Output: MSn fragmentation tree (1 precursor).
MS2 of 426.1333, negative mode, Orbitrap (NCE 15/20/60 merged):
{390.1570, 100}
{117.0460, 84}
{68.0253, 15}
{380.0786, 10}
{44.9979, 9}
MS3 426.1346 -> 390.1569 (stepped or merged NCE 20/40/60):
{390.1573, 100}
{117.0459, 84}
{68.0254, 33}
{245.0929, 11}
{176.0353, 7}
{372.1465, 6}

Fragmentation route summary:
C21H21ClN5O3- -(ClH)-> C21H20N5O3-
adduct	[M+Cl]-
formula	C21H21N5O3
smiles	Cc1c(NC(=O)c2ccc(-n3cnnc3)cc2)cccc1C(=O)N1CCOCC1
